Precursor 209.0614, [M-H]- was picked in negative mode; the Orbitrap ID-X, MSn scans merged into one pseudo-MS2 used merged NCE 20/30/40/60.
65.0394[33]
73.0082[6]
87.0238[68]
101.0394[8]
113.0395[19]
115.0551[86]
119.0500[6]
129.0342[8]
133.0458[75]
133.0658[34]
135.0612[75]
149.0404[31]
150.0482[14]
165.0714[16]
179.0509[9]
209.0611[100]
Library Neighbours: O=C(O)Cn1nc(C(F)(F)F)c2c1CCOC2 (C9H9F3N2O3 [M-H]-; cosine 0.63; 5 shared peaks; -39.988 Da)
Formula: C11H11FO3
Smiles: COc1cc(C2CC2C(=O)O)ccc1F
